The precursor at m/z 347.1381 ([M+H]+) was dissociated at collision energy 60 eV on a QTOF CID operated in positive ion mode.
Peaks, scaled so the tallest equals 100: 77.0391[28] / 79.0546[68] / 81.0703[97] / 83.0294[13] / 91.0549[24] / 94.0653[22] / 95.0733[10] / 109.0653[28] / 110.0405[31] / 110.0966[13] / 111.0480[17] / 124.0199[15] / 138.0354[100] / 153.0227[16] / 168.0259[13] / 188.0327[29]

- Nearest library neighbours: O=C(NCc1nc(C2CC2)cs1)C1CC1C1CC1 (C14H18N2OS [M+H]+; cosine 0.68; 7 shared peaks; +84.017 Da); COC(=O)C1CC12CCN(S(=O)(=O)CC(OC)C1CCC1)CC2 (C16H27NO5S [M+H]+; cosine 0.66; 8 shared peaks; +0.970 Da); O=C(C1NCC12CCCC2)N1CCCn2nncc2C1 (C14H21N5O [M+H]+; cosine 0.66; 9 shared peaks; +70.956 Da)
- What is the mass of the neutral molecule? 346.1304
- Possible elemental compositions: C16H18F4N2O2 (+1.1 ppm), C21H18N2O3 (-2.7 ppm), C10H23FN4O6S (-4.1 ppm); 77 CHNOPSFCl formulas within 10 ppm
- Composition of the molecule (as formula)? C16H18F4N2O2
- What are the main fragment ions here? 138.0354 C7H5FNO+, 110.0405 C6H5FN+, 109.0653 C7H9O+, 81.0703 C6H9+, 79.0546 C6H7+
- Enter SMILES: O=C(Nc1ccc(F)cc1OCC(F)(F)F)C1CC12CCNCC2
